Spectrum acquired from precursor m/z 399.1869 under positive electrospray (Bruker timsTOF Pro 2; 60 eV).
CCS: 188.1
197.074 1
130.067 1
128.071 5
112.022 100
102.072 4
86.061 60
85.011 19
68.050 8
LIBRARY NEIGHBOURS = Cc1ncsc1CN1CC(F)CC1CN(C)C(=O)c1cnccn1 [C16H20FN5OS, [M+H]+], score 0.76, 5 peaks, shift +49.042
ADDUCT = [M+H]+
FORMULA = C18H27FN4O3S
SMILES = CC(=O)N1CC(O)CC1C(=O)N(C)CC1CC(F)CN1Cc1scnc1C
